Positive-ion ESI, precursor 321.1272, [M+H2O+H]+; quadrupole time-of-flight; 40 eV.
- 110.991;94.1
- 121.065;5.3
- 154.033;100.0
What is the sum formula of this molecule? C16H18N2O2S. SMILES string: COc1ccc(C2CNCCN2C(=O)c2cccs2)cc1.
